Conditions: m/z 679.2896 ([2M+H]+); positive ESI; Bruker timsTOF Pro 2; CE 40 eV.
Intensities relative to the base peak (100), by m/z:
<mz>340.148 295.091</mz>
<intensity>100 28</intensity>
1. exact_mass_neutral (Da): 339.1406
2. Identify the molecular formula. C13H20F3N3O4
3. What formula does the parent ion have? C26H41F6N6O8+
